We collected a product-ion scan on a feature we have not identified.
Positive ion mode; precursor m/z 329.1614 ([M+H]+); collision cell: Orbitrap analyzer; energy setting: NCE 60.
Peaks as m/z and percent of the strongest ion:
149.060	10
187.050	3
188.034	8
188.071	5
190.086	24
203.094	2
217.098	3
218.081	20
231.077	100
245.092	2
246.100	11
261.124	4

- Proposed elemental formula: C17H20N4O3
- Which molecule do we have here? N-[2-(1H-imidazol-1-yl)ethyl]-4,7-dimethoxy-1-methyl-1H-indole-2-carboxamide
- Assigned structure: COc1ccc(OC)c2c1cc(C(=O)NCCn1ccnc1)n2C
